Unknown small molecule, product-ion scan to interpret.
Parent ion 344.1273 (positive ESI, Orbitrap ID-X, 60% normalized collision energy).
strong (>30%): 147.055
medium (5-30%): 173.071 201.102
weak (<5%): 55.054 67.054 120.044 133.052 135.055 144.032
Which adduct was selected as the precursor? [M+H]+
Neutral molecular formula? C17H18ClN5O
Candidate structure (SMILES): CN(c1ncc(Cl)cn1)C1CCN(c2nc3ccccc3o2)CC1
